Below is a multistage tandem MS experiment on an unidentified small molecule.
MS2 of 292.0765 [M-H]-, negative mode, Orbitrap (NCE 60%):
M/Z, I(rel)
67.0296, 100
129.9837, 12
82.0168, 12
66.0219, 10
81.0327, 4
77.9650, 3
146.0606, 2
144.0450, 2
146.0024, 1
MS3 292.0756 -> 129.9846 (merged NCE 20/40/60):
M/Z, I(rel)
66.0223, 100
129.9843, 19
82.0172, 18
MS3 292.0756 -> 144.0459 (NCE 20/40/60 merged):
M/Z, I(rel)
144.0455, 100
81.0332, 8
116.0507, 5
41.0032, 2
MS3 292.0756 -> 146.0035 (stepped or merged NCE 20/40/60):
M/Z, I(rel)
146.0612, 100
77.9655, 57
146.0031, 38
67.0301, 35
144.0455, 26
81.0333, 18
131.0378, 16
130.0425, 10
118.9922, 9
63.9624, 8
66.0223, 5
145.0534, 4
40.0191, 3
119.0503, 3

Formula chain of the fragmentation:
C13H14N3O3S- -(C10H12NO)-> C3H2N2O2S-
C13H14N3O3S- -(C4H8N2O2S)-> C9H6NO-
C13H14N3O3S- -(C10H10O)-> C3H4N3O2S-
Question: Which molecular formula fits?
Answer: C13H15N3O3S
Question: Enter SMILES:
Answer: COc1cccc2c1CCC2NS(=O)(=O)c1cn[nH]c1
